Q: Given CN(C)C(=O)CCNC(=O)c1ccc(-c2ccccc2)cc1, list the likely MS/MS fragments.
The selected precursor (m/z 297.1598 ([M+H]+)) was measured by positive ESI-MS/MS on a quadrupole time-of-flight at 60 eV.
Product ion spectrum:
strong (>30%): 152.063 [C12H8+] 153.070 [C12H9+]
medium (5-30%): 127.055 151.054 [C12H7+] 181.066 [C13H9O+]
CCS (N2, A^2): 178.2
